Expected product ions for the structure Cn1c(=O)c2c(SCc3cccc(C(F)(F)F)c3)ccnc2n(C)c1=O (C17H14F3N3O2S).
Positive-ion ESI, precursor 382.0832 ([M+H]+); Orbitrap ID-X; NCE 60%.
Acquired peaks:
223.041 100
139.032 16
74.096 11
159.041 9 C8H6F3+
111.013 9
143.003 3
166.019 2
